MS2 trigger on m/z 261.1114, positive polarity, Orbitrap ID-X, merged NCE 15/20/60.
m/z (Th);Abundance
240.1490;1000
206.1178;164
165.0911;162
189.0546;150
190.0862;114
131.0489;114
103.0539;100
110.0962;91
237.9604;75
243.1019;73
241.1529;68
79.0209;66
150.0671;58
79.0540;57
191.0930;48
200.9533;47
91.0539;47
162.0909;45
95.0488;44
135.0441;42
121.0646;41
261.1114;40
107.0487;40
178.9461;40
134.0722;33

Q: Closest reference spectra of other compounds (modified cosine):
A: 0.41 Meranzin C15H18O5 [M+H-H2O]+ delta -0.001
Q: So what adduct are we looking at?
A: [M+H]+
Q: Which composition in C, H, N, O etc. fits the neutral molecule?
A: C15H16O4
Q: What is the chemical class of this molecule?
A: Phenylpropanoids and polyketides > Coumarins and derivatives
Q: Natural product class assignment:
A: Shikimates and Phenylpropanoids > Coumarins
Q: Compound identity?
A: Auraptenol
Q: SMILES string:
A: C=C(C)C(O)Cc1c(OC)ccc2ccc(=O)oc12
Q: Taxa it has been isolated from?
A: Murraya paniculata, Cnidium monnieri, Murraya exotica
